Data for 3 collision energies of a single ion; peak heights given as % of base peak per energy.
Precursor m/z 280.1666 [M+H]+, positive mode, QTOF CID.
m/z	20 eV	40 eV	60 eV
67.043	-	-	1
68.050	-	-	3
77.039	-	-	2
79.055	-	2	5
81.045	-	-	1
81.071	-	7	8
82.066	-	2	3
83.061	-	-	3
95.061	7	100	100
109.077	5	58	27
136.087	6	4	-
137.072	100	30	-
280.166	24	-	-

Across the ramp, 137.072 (C7H9N2O+) is the base peak at the low end and 95.061 (C5H7N2+) at the high end.
Give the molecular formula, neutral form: C14H21N3O3. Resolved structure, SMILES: Cn1ccc(CCC(=O)NC2CCC(C(=O)O)CC2)n1. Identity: 4-[3-(1-methyl-1H-pyrazol-3-yl)propanamido]cyclohexane-1-carboxylic acid.
